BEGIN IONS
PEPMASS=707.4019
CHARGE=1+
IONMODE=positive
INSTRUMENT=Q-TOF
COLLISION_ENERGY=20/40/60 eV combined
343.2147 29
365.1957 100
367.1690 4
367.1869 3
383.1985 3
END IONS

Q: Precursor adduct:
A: [2M+Na]+
Q: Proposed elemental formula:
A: C19H26N4O2
Q: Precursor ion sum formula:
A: C38H52N8NaO4+
Q: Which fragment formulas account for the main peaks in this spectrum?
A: 365.1957 C19H26N4NaO2+
Q: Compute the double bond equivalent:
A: 9
